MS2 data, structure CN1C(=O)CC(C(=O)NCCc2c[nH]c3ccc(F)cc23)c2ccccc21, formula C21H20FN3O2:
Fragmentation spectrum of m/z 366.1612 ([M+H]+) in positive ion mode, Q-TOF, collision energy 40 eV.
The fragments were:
115.055,4 132.082,12 135.061,3 142.066,3 160.076,61 161.075,7 162.072,100 [C10H9FN+]
